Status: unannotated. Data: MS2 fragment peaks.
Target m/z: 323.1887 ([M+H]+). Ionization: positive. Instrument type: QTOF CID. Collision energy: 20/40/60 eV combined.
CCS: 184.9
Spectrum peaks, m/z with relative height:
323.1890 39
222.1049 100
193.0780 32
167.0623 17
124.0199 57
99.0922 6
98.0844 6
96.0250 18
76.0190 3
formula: C16H23FN4O2
smiles: CCC(C)NC(=O)CN1CCN(C(=O)c2ccncc2F)CC1
name: N-(butan-2-yl)-2-[4-(3-fluoropyridine-4-carbonyl)piperazin-1-yl]acetamide
